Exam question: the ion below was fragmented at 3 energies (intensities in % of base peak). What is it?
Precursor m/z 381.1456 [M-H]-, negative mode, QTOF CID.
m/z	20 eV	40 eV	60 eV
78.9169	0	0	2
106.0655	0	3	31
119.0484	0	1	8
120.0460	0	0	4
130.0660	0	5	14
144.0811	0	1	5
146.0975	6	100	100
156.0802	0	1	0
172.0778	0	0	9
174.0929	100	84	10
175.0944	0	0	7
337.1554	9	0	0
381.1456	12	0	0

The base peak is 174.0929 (C11H12NO-) when the collision energy is low and 146.0975 (C10H12N-) when it is high.
Fragments	174.0929 C11H12NO-, 146.0975 C10H12N-, 130.0660 C9H8N-, 106.0655 C7H8N-
Formula	C21H22N2O5
Smiles	COc1ccc(CNC(=O)C2CCN(c3ccc(C)cc3)C2=O)cc1C(=O)O
Name	2-methoxy-5-({[1-(4-methylphenyl)-2-oxopyrrolidin-3-yl]formamido}methyl)benzoic acid
